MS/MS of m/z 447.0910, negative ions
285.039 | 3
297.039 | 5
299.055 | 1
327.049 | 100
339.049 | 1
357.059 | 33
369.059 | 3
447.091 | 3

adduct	[M-H]-
formula	C21H20O11
fragments	357.059 C18H13O8-, 327.049 C17H11O7-, 297.039 C16H9O6-
class	Flavonoids / Flavonoid glycosides
np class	Shikimates and Phenylpropanoids; Flavonoids; Flavones
smiles	O=c1cc(-c2ccc(O)c(O)c2)oc2c(C3OC(CO)C(O)C(O)C3O)c(O)cc(O)c12
name	Orientin
instrument	Orbitrap ID-X
collision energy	NCE 30
